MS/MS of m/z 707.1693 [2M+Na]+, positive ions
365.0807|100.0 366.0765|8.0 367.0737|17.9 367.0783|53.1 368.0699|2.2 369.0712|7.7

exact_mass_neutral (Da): 342.0902
Formula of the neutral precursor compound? C16H20Cl2N2O2
Instrument: Bruker timsTOF Pro 2
Which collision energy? 40 eV
Collision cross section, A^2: 254.2
